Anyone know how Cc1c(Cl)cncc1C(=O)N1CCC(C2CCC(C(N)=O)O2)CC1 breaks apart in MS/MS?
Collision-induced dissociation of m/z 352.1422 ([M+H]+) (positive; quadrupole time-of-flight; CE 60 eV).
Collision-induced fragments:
S (above 30% of base peak) | 126.0115 [C6H5ClN+]	154.0064 [C7H5ClNO+]
M (5-30%) | 90.0348 [C6H4N+]	91.0424 [C6H5N+]	99.0006
W (below 5%) | 72.9851
